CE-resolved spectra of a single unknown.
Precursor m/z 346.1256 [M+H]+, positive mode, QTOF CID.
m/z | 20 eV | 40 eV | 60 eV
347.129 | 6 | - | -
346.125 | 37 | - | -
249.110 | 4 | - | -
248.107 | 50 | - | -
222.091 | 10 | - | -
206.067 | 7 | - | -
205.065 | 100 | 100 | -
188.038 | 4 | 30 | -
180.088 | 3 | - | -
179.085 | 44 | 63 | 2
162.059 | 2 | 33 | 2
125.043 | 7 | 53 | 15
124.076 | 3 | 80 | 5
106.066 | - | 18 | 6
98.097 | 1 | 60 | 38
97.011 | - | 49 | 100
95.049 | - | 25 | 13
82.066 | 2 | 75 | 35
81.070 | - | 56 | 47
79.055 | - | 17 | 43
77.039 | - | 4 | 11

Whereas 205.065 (C7H13N2O3S+) is the most intense fragment under gentle conditions, 97.011 (C5H5S+) prevails under harsh ones.
{"fragments": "248.107 C9H18N3O3S+; 222.091 C7H16N3O3S+; 205.065 C7H13N2O3S+; 188.038 C7H10NO3S+; 162.059 C6H12NO2S+; 125.043 C7H9S+; 124.076 C7H10NO+; 106.066 C7H8N+", "formula": "C14H23N3O3S2", "smiles": "CC(Cc1cccs1)NC(=O)N1CCC(CS(N)(=O)=O)CC1"}
